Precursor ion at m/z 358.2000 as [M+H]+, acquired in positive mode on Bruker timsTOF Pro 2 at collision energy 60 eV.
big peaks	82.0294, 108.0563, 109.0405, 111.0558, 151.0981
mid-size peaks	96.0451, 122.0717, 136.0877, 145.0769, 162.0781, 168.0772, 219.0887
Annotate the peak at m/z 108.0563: C5H6N3+
Neutral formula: C17H23N7O2
Key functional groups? aniline nitrogen, nitrile, piperidine, pyrimidine
Assigned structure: CC(C)n1cnnc1C1CCN(c2c(C#N)c(=O)n(C)c(=O)n2C)CC1
